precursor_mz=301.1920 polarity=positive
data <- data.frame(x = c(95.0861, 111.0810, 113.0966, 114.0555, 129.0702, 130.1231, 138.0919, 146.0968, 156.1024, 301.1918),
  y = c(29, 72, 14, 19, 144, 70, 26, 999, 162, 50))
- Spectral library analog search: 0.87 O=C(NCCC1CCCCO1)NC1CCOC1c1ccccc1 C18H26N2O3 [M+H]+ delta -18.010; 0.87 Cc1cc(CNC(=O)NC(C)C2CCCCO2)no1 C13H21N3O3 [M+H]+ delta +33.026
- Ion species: [M+H]+
- Write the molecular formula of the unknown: C18H24N2O2
- PRECURSOR_FORMULA: C18H25N2O2+
- Peak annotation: 156.1024 C8H14NO2+; 146.0968 C10H12N+; 130.1231 C7H16NO+; 129.0702 C10H9+; 111.0810 C7H11O+
- What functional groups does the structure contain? urea, benzene ring
- Structure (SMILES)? O=C(NCCC1CCCCO1)NC1C2Cc3ccccc3C21
- Instrument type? Bruker timsTOF Pro 2
- Collision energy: 20 eV
